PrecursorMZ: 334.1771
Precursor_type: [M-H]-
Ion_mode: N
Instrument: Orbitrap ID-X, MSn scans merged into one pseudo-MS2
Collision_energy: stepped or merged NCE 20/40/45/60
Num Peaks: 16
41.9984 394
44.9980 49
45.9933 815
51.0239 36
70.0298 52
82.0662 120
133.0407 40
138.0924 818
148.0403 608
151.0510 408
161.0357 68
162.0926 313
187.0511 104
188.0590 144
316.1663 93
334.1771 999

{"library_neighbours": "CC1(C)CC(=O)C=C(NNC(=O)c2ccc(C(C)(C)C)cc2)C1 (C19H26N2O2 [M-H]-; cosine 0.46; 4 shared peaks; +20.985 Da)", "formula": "C17H25N3O4", "groups": "amide; alcohol; tertiary amine; nitro; benzene ring; piperidine", "smiles": "C1CCN(C(C)C(=O)Nc2cccc([N+](=O)[O-])c2C)CC1C(C)O"}
